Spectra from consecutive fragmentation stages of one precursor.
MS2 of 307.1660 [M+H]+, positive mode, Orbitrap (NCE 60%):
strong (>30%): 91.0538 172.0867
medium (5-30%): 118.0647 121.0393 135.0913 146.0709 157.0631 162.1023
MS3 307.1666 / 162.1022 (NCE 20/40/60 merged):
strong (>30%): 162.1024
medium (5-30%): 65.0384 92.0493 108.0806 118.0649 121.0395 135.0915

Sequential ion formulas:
C17H19N6+, minus C8H7N3 gives C9H12N3+
Best-fit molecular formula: C17H18N6. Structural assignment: N#Cc1ccnc(N2CCN(c3cc(C4CC4)ncn3)CC2)c1.
